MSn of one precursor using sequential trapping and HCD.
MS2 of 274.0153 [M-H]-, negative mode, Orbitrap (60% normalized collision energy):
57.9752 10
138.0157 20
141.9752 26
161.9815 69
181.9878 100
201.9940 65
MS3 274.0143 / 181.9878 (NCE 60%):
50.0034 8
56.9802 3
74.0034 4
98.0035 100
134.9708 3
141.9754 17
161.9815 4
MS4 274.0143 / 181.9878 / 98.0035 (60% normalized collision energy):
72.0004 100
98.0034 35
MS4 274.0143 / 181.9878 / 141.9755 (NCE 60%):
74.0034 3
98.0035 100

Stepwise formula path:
C11H7F3NO2S-, minus C3H5FO2 gives C8H2F2NS-
FORMULA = C11H8F3NO2S
SMILES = O=C(O)CCc1nc2cc(C(F)(F)F)ccc2s1
